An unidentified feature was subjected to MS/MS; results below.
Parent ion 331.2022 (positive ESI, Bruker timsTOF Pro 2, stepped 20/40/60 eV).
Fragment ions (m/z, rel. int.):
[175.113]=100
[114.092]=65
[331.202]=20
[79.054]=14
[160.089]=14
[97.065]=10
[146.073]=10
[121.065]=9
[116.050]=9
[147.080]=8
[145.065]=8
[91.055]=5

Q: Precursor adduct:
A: [M+H]+
Q: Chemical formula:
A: C19H26N2O3
Q: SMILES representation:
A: c1c(OC)ccc2c1CCCC2CNC(=O)NC1CC2CCC1O2
